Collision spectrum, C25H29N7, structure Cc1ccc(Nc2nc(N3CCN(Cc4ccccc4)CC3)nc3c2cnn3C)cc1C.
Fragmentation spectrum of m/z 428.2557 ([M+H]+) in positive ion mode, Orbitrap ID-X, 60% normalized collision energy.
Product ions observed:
mass/charge;Relative %
91.0539;42
149.0817;3
252.1240;39
267.1349;14
268.1440;4
269.1507;15
279.1348;3
281.1509;22
293.1507;9
295.1665;100
321.1821;5
323.1980;4
